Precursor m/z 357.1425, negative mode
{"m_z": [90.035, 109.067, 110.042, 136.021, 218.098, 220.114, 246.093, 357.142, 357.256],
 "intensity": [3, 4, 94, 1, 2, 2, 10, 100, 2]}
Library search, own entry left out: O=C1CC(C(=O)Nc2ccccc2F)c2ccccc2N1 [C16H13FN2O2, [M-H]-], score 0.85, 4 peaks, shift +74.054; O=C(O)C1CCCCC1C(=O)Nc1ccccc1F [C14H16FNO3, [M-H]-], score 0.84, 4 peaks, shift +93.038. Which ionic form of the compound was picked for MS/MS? [M-H]-. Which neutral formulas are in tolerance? C16H32Cl2O2S (-0.6 ppm), C20H20F2N2O2 (+1.4 ppm), C10H18F4N8O2 (+2.5 ppm); 76 CHNOPSFCl formulas within 10 ppm. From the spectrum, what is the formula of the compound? C20H20F2N2O2. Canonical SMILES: O=C(Nc1ccc(F)cc1)C1CCC(C(=O)Nc2ccc(F)cc2)CC1. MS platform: Bruker timsTOF Pro 2. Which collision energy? stepped 20/40/60 eV. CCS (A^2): 184.6.
